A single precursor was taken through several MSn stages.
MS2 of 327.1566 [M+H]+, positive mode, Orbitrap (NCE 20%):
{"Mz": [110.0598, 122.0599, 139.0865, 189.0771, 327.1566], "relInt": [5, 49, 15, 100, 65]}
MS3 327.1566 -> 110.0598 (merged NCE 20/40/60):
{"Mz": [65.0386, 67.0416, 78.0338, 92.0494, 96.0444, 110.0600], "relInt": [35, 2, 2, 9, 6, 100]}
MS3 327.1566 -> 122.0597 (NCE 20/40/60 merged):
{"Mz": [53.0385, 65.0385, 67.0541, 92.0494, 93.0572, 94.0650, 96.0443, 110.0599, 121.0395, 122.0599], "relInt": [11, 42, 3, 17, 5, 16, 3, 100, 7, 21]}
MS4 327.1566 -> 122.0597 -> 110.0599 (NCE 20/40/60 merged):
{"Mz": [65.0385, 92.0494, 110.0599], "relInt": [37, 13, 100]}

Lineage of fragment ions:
C16H19N6O2+ -(C10H11N5O)-> C6H8NO+
C16H19N6O2+ -(C9H11N5O)-> C7H8NO+ -(C)-> C6H8NO+
{"formula": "C16H18N6O2", "smiles": "COc1ncccc1CNC(=O)Nc1cnc2c(c1)c(C)nn2C"}
